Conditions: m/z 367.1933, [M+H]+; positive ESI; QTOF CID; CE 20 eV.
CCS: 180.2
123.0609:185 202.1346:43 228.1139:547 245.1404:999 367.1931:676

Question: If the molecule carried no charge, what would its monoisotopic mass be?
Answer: 366.1856
Question: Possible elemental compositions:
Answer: C21H23FN4O (+1.2 ppm), C18H29F3O2S (+5.4 ppm), C19H33Cl2FO (-8.8 ppm), C13H24F2N6O4 (+9.0 ppm); 56 CHNOPSFCl formulas within 10 ppm
Question: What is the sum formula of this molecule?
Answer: C21H23FN4O
Question: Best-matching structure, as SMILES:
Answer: CC(NC(=O)N1CCC(c2nc3ccccc3[nH]2)CC1)c1ccc(F)cc1
